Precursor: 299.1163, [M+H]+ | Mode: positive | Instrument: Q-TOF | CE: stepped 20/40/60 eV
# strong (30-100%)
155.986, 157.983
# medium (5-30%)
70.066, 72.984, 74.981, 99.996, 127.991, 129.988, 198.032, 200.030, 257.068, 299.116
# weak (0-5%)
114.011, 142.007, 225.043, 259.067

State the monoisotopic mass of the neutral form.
298.1084
Formula, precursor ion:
C14H20ClN2O3+
Which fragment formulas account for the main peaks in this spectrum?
257.068 C11H14ClN2O3+; 225.043 C10H10ClN2O2+; 198.032 C9H9ClNO2+; 155.986 C6H3ClNO2+; 127.991 C5H3ClNO+; 99.996 C4H3ClN+; 70.066 C4H8N+
Deduce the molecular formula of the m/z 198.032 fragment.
C9H9ClNO2+
Which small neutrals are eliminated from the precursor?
C3H6 (propene) to 257.068
Give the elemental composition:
C14H19ClN2O3
Number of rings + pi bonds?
6
Predicted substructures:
amide; methoxy; pyridine; aryl chloride
Candidate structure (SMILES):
COCC1CCN1C(=O)c1cnc(OC(C)C)c(Cl)c1
